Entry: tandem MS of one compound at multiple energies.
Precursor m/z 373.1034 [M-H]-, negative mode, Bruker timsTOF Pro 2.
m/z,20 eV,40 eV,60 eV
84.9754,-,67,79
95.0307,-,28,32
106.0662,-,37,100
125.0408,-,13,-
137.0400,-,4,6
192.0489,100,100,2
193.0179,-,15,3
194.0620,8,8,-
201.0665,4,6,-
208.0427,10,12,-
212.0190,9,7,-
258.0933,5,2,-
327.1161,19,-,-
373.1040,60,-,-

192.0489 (C10H10NOS-) dominates at low energy and 106.0662 (C7H8N-) at high energy.
Give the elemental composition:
C19H19FN2O3S
Deduced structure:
COc1ccc(F)cc1C(=O)N1CSCC1C(=O)Nc1cccc(C)c1
What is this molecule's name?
3-(5-fluoro-2-methoxybenzoyl)-N-(3-methylphenyl)-1,3-thiazolidine-4-carboxamide
